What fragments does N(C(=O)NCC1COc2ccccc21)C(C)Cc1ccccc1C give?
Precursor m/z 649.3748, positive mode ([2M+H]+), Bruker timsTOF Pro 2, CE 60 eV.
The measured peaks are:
105.0704 291 C8H9+
107.0500 55 C7H7O+
133.0653 999 C9H9O+
133.1017 125 C10H13+
150.0919 263 C9H12NO+
150.1282 22 C10H16N+
176.1071 32 C11H14NO+
